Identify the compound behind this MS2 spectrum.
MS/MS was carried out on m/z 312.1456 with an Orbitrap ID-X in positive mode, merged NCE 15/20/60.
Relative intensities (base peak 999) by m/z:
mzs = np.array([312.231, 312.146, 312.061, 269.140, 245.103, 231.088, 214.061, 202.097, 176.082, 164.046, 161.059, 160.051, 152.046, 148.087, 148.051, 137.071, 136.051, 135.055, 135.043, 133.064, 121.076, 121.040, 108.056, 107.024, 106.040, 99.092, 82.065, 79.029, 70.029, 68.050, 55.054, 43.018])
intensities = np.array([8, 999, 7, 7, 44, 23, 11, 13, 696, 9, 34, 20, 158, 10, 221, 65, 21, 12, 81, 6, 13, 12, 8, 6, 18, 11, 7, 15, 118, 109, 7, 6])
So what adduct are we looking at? [M+H]+
Ion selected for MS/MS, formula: C16H18N5O2+
Write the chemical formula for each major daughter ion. 176.082 C9H10N3O+; 152.046 C6H6N3O2+; 148.051 C7H6N3O+; 137.071 C7H9N2O+; 135.043 C6H5N3O+
What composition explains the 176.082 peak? C9H10N3O+
Seeing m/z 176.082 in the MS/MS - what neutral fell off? C7H8N2O
Elemental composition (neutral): C16H17N5O2
Identify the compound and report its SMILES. O=C(Nc1cnc(CC2CC2)nc1)c1cc(=O)[nH]c(C2CC2)n1
